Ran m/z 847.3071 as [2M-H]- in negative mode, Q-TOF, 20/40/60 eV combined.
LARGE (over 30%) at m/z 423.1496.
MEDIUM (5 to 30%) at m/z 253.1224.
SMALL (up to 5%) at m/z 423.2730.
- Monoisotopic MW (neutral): 424.1569
- Which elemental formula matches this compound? C22H24N4O3S
- Give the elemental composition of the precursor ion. C44H47N8O6S2-
- Identify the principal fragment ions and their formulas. 423.1496 C22H23N4O3S-
